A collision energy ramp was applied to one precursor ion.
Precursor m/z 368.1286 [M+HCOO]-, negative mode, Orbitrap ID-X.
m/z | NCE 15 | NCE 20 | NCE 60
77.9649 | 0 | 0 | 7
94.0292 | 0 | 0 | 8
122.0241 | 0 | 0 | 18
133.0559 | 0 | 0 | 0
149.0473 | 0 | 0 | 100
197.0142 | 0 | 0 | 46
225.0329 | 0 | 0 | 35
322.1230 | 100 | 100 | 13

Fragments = 322.1230 C15H20N3O3S-; 225.0329 C9H9N2O3S-; 197.0142 C8H7NO3S-
Formula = C15H21N3O3S
Smiles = N(C(C)=O)c1ccc(S(=O)(=O)N2CC(N3CCCC3)C2)cc1
